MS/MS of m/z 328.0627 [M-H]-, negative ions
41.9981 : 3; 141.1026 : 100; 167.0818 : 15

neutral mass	329.0698
formula	C14H17Cl2N3O2
fragments	167.0818 C8H11N2O2-, 141.1026 C7H13N2O-, 41.9981 CNO-
diagnostic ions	41.9981 = cyanate
groups	amide, urea, benzene ring, aryl chloride
smiles	O=C(NNC(=O)C1CCCCC1)Nc1ccc(Cl)c(Cl)c1
instrument	Orbitrap ID-X
collision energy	NCE 30%
